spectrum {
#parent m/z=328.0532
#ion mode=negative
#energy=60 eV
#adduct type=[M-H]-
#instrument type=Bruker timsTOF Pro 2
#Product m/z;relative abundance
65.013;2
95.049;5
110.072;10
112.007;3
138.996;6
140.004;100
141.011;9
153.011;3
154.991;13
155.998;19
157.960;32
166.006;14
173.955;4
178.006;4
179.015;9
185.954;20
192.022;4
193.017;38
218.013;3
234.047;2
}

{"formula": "C13H16ClN3O3S", "smiles": "COc1cc(C)c(S(=O)(=O)Nc2cc(C)nn2C)cc1Cl"}
